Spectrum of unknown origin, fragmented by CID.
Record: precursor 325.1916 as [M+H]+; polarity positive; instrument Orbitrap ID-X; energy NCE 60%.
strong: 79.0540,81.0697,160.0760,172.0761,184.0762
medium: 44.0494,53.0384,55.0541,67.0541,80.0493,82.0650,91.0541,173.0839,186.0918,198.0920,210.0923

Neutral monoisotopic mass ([M+H]+): 325.1916 - 1.0073 = 324.1843 Da
Formula: C20H24N2O2, +1.7 ppm, RDBE 10 (one of 14 candidates at 5 ppm).
Taking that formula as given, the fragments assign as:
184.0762 C12H10NO+, loss of C8H15NO
172.0761 C11H10NO+, loss of C9H15NO
160.0760 C10H10NO+, loss of C10H15NO
81.0697 C6H9+, loss of C14H16N2O2
79.0540 C6H7+, loss of C14H18N2O2
Fragment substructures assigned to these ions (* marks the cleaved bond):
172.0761 *C(*)c1ccnc2ccc(OC)cc12
160.0760 *c1ccnc2ccc(OC)cc12
NP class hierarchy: Alkaloids > Tryptophan alkaloids
Predominant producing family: Rubiaceae
Match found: C20H24N2O2 / C=CC1CN2CCC1CC2C(O)c1ccnc2ccc(OC)cc12
